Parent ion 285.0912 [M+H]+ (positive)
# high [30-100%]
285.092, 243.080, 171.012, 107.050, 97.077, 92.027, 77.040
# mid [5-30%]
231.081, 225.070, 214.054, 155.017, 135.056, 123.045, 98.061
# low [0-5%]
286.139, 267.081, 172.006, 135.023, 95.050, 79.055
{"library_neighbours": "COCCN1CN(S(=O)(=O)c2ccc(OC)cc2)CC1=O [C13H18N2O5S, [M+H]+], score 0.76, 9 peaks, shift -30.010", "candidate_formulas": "C9H17FN2O5S (-1.0 ppm), C12H16N2O4S (+3.0 ppm), C11H18ClFO5 (+4.4 ppm); 41 CHNOPSFCl formulas within 10 ppm", "formula": "C12H16N2O4S", "precursor_ion": "C12H17N2O4S+", "fragments": "243.080 C10H15N2O3S+; 171.012 C7H7O3S+; 107.050 C7H7O+; 92.027 C6H4O+; 77.040 C6H5+", "smiles": "c1cc(OC)ccc1S(=O)(=O)N1CCNC(=O)CC1", "instrument": "Bruker timsTOF Pro 2", "collision_energy": "stepped 20/40/60 eV", "ccs": "163.8"}
